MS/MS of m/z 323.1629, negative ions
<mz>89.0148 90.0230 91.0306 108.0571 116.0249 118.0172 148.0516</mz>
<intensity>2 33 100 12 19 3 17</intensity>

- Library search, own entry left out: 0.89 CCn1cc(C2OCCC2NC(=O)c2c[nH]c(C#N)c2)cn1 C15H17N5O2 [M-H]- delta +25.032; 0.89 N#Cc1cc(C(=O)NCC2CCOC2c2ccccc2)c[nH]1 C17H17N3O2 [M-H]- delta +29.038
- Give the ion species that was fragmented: [M-H]-
- Anyone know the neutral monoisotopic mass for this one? 324.1699
- Identify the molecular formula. C17H20N6O
- Resolved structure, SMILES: Cc1ccc(N2CCCC(N(C)C(=O)c3cc(C#N)c[nH]3)C2)nn1
- Instrument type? Bruker timsTOF Pro 2
- Energy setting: 60 eV
- CCS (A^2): 180.4
